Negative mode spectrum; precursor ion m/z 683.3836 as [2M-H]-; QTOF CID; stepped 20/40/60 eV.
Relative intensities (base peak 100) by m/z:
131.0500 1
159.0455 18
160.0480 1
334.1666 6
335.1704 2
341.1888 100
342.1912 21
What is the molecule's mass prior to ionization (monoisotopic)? 342.1943. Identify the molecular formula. C20H26N2O3. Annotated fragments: 341.1888 C20H25N2O3-; 159.0455 C10H7O2-. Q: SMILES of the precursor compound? O=C(C1CCc2cccc(O)c21)N1CCC(N2CCCCC2=O)CC1.
